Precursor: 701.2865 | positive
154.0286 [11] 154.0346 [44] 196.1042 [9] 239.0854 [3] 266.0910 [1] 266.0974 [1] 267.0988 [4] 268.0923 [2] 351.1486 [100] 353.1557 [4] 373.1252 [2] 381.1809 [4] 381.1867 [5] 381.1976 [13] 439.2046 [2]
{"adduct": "[2M+H]+", "formula": "C16H22N4O3S", "fragments": "351.1486 C16H23N4O3S+", "name": "3-[5-(propan-2-yl)-1,3,4-oxadiazol-2-yl]-4-[2-(propan-2-yl)-1,3-thiazole-5-carbonyl]morpholine", "smiles": "CC(C)c1nnc(C2COCCN2C(=O)c2cnc(C(C)C)s2)o1", "instrument": "Bruker timsTOF Pro 2", "collision_energy": "40 eV", "ccs": "256.8"}
